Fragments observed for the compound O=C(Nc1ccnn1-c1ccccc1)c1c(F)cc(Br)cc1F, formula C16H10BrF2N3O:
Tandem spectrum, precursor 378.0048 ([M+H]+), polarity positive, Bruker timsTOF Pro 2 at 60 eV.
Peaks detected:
Peak	mz	norm. int.
1	112.0125	0.12
2	140.0073	0.19
3	190.9308	0.23
4	218.9258	1.00
